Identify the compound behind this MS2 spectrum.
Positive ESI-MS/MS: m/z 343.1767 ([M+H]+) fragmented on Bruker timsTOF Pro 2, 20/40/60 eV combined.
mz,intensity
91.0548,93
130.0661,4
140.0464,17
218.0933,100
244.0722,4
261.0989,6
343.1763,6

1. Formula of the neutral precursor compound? C18H22N4O3
2. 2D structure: Nc1c(C(=O)N(Cc2ccccc2)C2CCCCC2)[nH]c(=O)[nH]c1=O
